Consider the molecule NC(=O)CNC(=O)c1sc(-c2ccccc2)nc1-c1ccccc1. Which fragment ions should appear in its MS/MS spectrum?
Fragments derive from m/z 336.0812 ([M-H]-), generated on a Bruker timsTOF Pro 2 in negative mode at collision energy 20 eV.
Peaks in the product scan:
strong (>30%): 99.0198 [C3H3N2O2-]
medium (5-30%): 236.0537 [C15H10NS-] 133.0114
